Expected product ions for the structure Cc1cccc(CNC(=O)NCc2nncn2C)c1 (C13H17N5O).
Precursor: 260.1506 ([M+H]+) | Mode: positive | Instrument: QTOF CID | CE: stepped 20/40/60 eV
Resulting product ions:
**30-100%** 84.0559 [C3H6N3+],96.0560 [C4H6N3+],105.0703 [C8H9+],113.0824 [C4H9N4+],139.0620 [C5H7N4O+]
**5-30%** 77.0389 [C6H5+],79.0548 [C6H7+]
**0-5%** 69.0451 [C3H5N2+],103.0544 [C8H7+],260.1513 [C13H18N5O+]
CCS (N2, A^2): 162.2
